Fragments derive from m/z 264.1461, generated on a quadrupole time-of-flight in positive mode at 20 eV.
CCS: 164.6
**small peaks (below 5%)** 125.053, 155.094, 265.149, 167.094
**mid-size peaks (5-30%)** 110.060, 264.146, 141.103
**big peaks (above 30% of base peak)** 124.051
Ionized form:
[M+H]+
What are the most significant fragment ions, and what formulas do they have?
141.103 C7H13N2O+; 124.051 C5H6N3O+; 110.060 C6H8NO+
Identify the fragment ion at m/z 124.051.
C5H6N3O+
Which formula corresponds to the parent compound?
C12H17N5O2
Please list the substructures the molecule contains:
urea; pyrazole
Write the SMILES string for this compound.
N(C(=O)N(C)Cc1c(C)noc1C)c1cnn(C)c1
